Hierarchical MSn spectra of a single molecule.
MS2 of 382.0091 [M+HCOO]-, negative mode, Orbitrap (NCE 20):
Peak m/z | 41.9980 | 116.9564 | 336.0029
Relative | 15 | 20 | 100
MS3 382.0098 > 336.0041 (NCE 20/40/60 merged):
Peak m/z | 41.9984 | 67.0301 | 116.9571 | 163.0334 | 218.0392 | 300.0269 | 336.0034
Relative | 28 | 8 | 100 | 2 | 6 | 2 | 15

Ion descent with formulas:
C15H13ClN3O3S2- -(CH2O2)-> C14H11ClN3OS2-
- what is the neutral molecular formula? C14H12ClN3OS2
- Identify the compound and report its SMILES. O=C(NCC(c1cccs1)n1cccn1)c1ccc(Cl)s1
